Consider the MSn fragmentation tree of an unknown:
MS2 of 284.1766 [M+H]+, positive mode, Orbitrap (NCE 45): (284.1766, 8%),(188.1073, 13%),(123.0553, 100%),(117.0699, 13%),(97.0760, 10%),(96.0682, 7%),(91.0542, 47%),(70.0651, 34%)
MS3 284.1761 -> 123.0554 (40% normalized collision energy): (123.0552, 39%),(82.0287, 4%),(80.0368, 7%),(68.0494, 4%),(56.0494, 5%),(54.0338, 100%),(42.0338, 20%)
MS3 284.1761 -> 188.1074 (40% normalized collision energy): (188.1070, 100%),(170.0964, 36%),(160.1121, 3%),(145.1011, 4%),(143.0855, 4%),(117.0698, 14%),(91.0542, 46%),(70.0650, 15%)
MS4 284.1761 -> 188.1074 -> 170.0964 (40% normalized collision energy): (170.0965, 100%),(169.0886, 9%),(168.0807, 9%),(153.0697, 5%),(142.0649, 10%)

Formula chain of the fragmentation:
C17H22N3O+ -(C11H15N)-> C6H7N2O+
C17H22N3O+ -(C5H8N2)-> C12H14NO+ -(H2O)-> C12H12N+
Formula	C17H21N3O
Smiles	C(=O)(c1cc(C)nn1C)N1CCCC1Cc1ccccc1
